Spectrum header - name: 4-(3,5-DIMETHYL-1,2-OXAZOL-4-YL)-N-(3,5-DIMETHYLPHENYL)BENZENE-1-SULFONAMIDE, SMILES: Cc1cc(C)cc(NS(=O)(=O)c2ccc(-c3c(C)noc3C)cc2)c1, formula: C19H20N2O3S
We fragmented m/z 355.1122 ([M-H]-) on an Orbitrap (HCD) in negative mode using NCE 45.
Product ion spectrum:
222.1283 <1000> / 171.0683 <748> C11H9NO- / 314.0853 <576> / 276.1264 <550> / 120.0813 <446> C8H10N- / 172.0762 <395> C11H10NO- / 248.1316 <232> / 355.1120 <197> C19H19N2O3S- /
119.0734 <179> C8H9N- / 174.0555 <138> / 129.0578 <127> C9H7N- / 286.0901 <111> / 130.0656 <105> C9H8N- / 291.1501 <77> / 145.0529 <64> / 275.1175 <49> /
220.1131 <42> / 249.1146 <39> / 119.0494 <38> / 236.1084 <37>
